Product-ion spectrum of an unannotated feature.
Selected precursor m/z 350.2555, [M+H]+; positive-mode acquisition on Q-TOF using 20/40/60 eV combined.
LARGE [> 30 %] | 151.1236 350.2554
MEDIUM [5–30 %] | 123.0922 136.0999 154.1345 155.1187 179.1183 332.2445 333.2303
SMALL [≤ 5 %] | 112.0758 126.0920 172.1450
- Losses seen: H3N (ammonia) to 333.2303
- MolecularFormula: C18H31N5O2
- What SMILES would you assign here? CCc1nn(C)c(CC)c1CC(=O)N1CCCC(C(=O)NCCN)C1
